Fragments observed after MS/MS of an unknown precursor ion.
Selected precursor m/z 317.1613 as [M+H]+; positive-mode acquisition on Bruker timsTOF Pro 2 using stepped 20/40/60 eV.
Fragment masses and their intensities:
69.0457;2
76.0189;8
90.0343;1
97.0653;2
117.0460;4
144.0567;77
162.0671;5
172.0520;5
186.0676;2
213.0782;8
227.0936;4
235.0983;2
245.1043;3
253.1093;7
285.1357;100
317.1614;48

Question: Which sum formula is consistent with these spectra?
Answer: C16H20N4O3
Question: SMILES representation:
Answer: COCC1CC(OC)CN1C(=O)c1cc(-n2cccn2)ccn1
